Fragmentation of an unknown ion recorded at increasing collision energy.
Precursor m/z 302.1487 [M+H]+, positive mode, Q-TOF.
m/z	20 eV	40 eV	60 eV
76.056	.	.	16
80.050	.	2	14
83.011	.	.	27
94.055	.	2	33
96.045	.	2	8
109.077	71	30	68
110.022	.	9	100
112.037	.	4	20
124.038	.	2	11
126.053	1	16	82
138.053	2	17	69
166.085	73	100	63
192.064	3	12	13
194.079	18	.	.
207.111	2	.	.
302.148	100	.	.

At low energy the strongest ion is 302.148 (C14H19F3N3O+), but at high energy 110.022 (C3H3F3N+) outgrows it.
Formula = C14H18F3N3O
Smiles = CN(C(=O)C1CCCN(CC(F)(F)F)C1)c1cccnc1
